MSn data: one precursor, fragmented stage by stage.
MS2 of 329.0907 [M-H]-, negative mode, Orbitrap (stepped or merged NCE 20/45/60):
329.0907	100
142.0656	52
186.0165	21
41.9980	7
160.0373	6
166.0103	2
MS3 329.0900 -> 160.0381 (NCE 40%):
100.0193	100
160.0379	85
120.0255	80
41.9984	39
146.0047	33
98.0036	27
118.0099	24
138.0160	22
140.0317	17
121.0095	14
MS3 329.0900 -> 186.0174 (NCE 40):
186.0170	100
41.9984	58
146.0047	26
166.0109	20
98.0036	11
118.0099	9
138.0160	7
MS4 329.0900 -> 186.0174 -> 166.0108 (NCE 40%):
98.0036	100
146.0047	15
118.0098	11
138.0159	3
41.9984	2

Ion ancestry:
C18H12F3N2O- -(C11H7NO)-> C7H5F3N-
C18H12F3N2O- -(C10H9N)-> C8H3F3NO- -(FH)-> C8H2F2NO-
Assigned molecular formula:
C18H13F3N2O
Structure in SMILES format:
c1(NC(=O)c2cc3ccccc3nc2C)ccc(C(F)(F)F)cc1
